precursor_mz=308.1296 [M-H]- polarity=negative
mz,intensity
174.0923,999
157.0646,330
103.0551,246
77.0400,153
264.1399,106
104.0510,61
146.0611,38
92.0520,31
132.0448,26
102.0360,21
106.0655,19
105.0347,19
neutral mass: 309.1365
formula: C19H19NO3
smiles: c1ccccc1C1(CC(=O)NCc2cccc(C(=O)O)c2)CC1
instrument: Bruker timsTOF Pro 2
collision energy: 40 eV
ccs: 176.2
